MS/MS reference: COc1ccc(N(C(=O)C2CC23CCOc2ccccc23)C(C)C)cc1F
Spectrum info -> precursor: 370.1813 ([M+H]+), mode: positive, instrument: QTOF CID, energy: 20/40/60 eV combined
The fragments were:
major: 370.1821 | moderate: 115.0553,131.0504,131.0867,140.0518,141.0700,144.0581,145.0654,159.0815,169.0660,187.0763,328.1353
Collision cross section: 182.2
